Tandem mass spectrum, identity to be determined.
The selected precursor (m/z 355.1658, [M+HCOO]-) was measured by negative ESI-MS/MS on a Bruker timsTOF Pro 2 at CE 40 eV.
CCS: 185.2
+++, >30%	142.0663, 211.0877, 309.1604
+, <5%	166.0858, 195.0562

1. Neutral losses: CH2O2 (formic acid from the adduct) to 309.1604
2. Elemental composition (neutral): C19H22N2O2
3. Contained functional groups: amide; alcohol; benzene ring; pyridine
4. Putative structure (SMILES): Cc1c(C(=O)NC2CC3CC(CO)CC32)cnc2ccccc12
5. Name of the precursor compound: rac-N-[(1R,5R,6S)-3-(hydroxymethyl)bicyclo[3.2.0]heptan-6-yl]-4-methylquinoline-3-carboxamide
